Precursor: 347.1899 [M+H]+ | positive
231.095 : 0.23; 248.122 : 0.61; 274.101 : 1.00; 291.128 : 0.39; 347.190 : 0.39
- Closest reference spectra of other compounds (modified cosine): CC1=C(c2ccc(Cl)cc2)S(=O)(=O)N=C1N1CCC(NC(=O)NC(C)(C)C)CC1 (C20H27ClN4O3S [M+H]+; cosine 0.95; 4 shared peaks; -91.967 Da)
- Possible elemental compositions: C18H26N4OS (-0.3 ppm), C12H29Cl2FN6 (+3.3 ppm), C17H30O5S (+3.5 ppm), C11H23FN10S (+4.1 ppm), C13H21F3N8 (-4.3 ppm); 19 CHNOPSFCl formulas within 5 ppm
- What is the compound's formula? C18H26N4OS
- Parent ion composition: C18H27N4OS+
- Any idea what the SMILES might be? CC(C)(C)NC(=O)NCC1CCN(c2nc3ccccc3s2)CC1
- Instrument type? Orbitrap ID-X
- Energy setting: NCE 30%
